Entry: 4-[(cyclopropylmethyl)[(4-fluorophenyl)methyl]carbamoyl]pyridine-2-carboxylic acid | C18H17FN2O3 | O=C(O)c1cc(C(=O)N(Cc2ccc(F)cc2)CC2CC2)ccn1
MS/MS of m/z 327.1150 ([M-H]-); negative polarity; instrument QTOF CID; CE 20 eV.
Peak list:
dominant: 166.066 [C12H8N-], 204.084 [C12H11FNO-], 283.126 [C17H16FN2O-], 327.116 [C18H16FN2O3-] | intermediate: 78.036, 149.028 [C8H4FNO-] | minor: 174.079 [C10H10N2O-], 175.087 [C10H11N2O-], 186.072 [C12H9FN-], 228.070 [C13H9FN2O-]
CCS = 183.6
